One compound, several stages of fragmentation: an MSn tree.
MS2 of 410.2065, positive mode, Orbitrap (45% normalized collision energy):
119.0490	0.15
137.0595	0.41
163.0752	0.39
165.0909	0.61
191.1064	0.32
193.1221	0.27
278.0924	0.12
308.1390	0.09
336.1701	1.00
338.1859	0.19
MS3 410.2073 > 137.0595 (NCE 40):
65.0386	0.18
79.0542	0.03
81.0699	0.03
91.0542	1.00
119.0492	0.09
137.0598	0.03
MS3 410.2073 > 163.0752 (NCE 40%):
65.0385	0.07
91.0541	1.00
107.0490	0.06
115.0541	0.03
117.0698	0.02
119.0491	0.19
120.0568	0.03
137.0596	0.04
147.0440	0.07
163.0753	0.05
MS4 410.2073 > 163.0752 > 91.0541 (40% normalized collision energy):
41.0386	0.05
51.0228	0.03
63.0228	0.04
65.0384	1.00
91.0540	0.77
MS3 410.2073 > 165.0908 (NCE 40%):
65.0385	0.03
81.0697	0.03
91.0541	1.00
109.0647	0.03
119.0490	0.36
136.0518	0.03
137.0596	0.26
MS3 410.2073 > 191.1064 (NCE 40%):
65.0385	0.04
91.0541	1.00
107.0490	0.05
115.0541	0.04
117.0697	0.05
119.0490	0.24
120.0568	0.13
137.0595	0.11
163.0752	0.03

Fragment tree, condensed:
C23H28N3O4+ -(C15H19N3O2)-> C8H9O2+
C23H28N3O4+ -(C13H17N3O2)-> C10H11O2+ -(C3H4O2)-> C7H7+
C23H28N3O4+ -(C13H15N3O2)-> C10H13O2+
C23H28N3O4+ -(C11H13N3O2)-> C12H15O2+
1. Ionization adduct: [M+H]+
2. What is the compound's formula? C23H27N3O4
3. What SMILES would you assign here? CCOC(=O)c1nc(NCCc2ccc(OCC)c(OCC)c2)c2ccccc2n1
